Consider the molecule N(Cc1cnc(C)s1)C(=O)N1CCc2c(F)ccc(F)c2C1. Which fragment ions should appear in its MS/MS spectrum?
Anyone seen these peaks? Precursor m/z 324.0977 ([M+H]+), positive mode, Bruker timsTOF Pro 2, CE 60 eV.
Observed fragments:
[178.046, 11] C10H6F2N+
[155.028, 72] C6H7N2OS+
[153.051, 10] C9H7F2+
[151.036, 8] C9H5F2+
[133.045, 15] C9H6F+
[127.036, 11] C7H5F2+
[113.030, 100] C5H7NS+
[112.022, 22] C5H6NS+
[100.022, 9] C4H6NS+
[86.007, 6]
[72.003, 7]
[70.996, 8]
Ion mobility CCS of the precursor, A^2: 178.0
